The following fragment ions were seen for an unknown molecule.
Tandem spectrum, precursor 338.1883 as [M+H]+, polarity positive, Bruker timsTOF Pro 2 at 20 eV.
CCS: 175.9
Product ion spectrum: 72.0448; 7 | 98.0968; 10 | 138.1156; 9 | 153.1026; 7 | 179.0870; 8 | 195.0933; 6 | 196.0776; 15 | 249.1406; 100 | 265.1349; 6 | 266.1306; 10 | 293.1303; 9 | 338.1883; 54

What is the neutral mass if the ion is [M+H]+? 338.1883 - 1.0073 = 337.1810 Da.
We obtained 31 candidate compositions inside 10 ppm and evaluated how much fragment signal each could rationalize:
C17H24FN3O3 +2.5 ppm, 100%
C12H25ClFN7O +5.1 ppm, 93%
C11H25FN7O2P +5.6 ppm, 80%
C10H21F2N9O2 +7.1 ppm, 84%
C12H27N5O4S +7.9 ppm, 83%
The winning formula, C17H24FN3O3, shows a +2.5 ppm deviation and RDBE 7.
Main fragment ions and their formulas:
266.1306 C13H17FN3O2+, loss of C4H8O
249.1406 C14H18FN2O+, loss of C3H7NO2
196.0776 C10H11FNO2+, loss of C7H14N2O
138.1156 C8H14N2+, loss of C9H11FNO3
98.0968 C6H12N+, loss of C11H13FN2O3
We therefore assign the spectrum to CN(C)C(=O)N1CCN(C(=O)COc2ccccc2F)C(C)(C)C1, a compound of formula C17H24FN3O3.
